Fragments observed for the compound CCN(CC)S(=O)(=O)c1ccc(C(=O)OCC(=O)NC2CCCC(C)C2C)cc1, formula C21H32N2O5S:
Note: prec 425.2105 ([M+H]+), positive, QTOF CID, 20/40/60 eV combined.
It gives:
Mz <- c(77.0387, 92.0167, 105.0338, 111.1172, 120.0482, 133.0891, 176.1078, 240.0696, 242.0668, 298.0751, 315.1013, 425.2110)
i <- c(11, 7, 30, 4, 9, 3, 32, 100, 6, 12, 3, 14)
